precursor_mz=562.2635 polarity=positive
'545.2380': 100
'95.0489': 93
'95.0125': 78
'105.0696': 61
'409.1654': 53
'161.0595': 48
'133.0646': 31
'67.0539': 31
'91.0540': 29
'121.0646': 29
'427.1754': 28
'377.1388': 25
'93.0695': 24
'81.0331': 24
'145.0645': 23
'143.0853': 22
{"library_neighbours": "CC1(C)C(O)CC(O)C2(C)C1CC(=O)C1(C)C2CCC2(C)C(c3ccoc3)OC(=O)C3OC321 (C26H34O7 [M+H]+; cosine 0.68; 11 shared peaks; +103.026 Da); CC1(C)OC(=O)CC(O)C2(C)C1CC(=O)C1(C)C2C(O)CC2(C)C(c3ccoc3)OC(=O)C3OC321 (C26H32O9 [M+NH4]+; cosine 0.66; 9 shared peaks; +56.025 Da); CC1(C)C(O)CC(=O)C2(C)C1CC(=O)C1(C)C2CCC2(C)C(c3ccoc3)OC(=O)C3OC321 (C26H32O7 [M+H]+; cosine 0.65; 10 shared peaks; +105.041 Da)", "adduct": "[M+NH4]+", "neutral_mass": "544.2308", "candidate_formulas": "C29H36O10 (-2.2 ppm), C35H33N2O2P (+3.1 ppm), C24H33FN10S2 (-3.4 ppm), C26H36F4N4S2 (-3.8 ppm), C26H39ClF2N4S2 (+4.4 ppm); 214 CHNOPSFCl formulas within 5 ppm", "formula": "C29H36O10", "fragments": "545.2380 C29H37O10+; 409.1654 C24H25O6+; 161.0595 C10H9O2+; 133.0646 C9H9O+; 105.0696 C8H9+; 95.0489 C6H7O+; 95.0125 C5H3O2+; 67.0539 C5H7+", "smiles": "COC(=O)C=CC12COC(C)(C)C1C(O)C(OC(C)=O)C1(C)C2CCC2(C)C(c3ccoc3)OC(=O)C3OC321", "instrument": "Orbitrap ID-X", "collision_energy": "stepped or merged NCE 15/20/60"}
